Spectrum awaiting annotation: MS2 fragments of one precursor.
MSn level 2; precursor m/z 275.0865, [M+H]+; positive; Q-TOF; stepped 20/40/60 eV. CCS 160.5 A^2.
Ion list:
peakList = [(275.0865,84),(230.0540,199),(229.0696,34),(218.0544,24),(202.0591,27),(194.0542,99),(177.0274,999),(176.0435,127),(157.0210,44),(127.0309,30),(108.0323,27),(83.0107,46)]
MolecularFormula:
C9H9F3N6O
Q: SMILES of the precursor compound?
O=C(NCc1c[nH]nn1)c1ccn(CC(F)(F)F)n1
